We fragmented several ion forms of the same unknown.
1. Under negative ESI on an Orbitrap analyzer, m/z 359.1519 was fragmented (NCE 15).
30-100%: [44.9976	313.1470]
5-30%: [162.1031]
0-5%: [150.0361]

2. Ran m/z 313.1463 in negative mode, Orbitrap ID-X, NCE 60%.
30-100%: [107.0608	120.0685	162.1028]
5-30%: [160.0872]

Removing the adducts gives 314.1537 from 359.1519 as [M+HCOO]-, 314.1536 from 313.1463 as [M-H]-.
Formula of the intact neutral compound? C17H19FN4O. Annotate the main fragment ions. from the [M+HCOO]- precursor, 313.1470 C17H18FN4O-, 162.1031 C9H12N3-. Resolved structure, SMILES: O=C(NCc1ccc(F)cc1)N1CCn2nc(C3CC3)cc2C1.
